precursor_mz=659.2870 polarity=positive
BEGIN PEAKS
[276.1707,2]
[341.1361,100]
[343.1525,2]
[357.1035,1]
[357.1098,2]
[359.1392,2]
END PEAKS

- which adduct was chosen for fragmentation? [2M+Na]+
- Neutral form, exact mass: 318.1481
- So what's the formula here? C19H18N4O
- Major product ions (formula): 341.1361 C19H18N4NaO+
- Unsaturation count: 13
- Instrument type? Bruker timsTOF Pro 2
- Energy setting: 20 eV
- Collision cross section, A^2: 264.4
